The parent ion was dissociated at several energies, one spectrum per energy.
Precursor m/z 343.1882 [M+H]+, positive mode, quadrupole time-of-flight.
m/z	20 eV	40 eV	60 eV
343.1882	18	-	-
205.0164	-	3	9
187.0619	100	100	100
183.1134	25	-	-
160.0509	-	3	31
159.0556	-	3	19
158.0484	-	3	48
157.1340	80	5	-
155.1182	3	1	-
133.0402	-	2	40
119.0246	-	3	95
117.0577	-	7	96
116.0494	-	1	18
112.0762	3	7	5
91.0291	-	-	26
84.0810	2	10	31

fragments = 187.0619 C9H7N4O+; 183.1134 C9H15N2O2+; 160.0509 C8H6N3O+; 157.1340 C8H17N2O+; 133.0402 C7H5N2O+; 119.0246 C6H3N2O+; 91.0291 C5H3N2+; 84.0810 C5H10N+
formula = C17H22N6O2
smiles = N(CC)C(=O)C1CCCN(C(=O)Nc2ccc(-n3cccn3)nc2)C1
name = N3-ethyl-N1-[6-(1H-pyrazol-1-yl)pyridin-3-yl]piperidine-1,3-dicarboxamide
